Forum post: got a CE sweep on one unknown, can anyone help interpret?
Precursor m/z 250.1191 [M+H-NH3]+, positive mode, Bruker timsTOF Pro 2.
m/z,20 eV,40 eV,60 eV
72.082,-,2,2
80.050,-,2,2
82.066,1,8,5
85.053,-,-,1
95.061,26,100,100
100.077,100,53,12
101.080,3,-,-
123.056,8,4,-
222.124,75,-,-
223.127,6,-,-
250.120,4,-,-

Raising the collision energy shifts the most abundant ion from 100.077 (C5H10NO+) to 95.061 (C5H7N2+).
Fragments: 222.124 C11H16N3O2+; 100.077 C5H10NO+; 95.061 C5H7N2+
Formula: C12H18N4O3
Smiles: O=C(N)C1C(C)OCCN1C(=O)Cc1cnn(C)c1
Name: (2R,3S)-2-methyl-4-[2-(1-methyl-1H-pyrazol-4-yl)acetyl]morpholine-3-carboxamide
